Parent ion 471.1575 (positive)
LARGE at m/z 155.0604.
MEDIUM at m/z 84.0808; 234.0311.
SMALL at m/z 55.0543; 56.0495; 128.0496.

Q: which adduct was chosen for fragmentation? [M+H]+. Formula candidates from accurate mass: C23H21F3N6S (+0.4 ppm), C22H28FO8P (-0.8 ppm), C21H23F4N4O2P (+1.6 ppm); 170 CHNOPSFCl formulas within 5 ppm. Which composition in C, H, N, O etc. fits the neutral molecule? C23H21F3N6S. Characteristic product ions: 84.0808 = tetrahydropyridinium (piperidine type). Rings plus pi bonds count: 15. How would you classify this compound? Thienopyrimidines. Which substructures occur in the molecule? tertiary amine, nitrile, benzene ring, indole, piperidine, thiophene, pyrimidine. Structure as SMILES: N#Cc1cc2cc(CN3CCC(Nc4ncnc5sc(CC(F)(F)F)cc45)CC3)ccc2[nH]1. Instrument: Orbitrap ID-X. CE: NCE 60.
